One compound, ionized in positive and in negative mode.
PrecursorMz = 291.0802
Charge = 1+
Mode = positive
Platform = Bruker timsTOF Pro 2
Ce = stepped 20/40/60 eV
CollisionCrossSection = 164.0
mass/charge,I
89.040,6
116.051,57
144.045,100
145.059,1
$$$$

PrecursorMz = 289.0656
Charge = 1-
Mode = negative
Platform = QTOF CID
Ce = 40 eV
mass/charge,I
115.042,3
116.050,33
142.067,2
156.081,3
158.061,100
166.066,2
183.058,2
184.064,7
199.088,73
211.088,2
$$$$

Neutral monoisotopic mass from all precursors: 290.0729 from 291.0802 as [M+H]+, 290.0729 from 289.0656 as [M-H]-.
- Chemical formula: C14H14N2O3S
- Assign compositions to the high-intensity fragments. from the [M+H]+ precursor, 144.045 C9H6NO+, 116.051 C8H6N+
- Please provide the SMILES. O=C(NC1(C(=O)O)CCSC1)c1ccc2cc[nH]c2c1
